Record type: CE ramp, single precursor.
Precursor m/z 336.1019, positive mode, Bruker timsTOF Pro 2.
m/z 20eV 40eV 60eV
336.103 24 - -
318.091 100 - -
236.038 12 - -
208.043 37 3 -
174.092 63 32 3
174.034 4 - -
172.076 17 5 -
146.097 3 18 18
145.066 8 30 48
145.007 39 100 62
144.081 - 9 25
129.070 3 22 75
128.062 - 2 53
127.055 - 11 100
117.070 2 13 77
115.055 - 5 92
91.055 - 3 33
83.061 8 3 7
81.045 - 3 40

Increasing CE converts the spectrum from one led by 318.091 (C15H16N3O3S+) to one led by 127.055 (C10H7+).
- Ionization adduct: [M+H]+
- What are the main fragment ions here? 318.091 C15H16N3O3S+; 236.038 C11H10NO3S+; 208.043 C10H10NO2S+; 174.092 C11H12NO+; 172.076 C11H10NO+; 146.097 C10H12N+; 145.066 C10H9O+; 145.007 C4H5N2O2S+
- Which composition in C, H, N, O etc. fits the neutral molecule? C15H17N3O4S
- Resolved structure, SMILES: Cc1[nH]ncc1S(=O)(=O)N1CC(C(=O)O)C(c2ccccc2)C1
